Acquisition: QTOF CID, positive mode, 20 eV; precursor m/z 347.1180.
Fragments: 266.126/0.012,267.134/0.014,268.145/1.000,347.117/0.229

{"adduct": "[M+H]+", "formula": "C16H18N4O3S", "precursor_ion": "C16H19N4O3S+", "groups": "amide, aniline nitrogen, sulfonamide, benzene ring, pyridine", "name": "3-(pyridin-4-yl)-N-(1-sulfamoyl-2,3-dihydro-1H-indol-6-yl)propanamide", "smiles": "c1c(NC(=O)CCc2ccncc2)ccc2c1N(S(N)(=O)=O)CC2"}
